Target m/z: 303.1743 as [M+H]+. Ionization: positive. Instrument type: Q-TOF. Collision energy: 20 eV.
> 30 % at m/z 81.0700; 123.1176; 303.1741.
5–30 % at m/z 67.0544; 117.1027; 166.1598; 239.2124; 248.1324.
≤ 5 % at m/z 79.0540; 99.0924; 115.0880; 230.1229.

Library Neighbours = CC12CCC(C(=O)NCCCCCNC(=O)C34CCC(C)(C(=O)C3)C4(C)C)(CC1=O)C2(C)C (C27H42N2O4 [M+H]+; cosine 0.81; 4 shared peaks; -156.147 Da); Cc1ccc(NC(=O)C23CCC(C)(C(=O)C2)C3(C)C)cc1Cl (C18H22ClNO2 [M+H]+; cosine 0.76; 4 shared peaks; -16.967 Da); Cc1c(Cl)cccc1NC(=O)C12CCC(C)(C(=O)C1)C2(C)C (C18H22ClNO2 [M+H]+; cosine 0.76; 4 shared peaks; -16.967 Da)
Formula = C14H26N2O3S
Groups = amide, sulfonamide
Smiles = CCNC(=O)C(C)NS(=O)(=O)CC12CCC(CC1)CC2
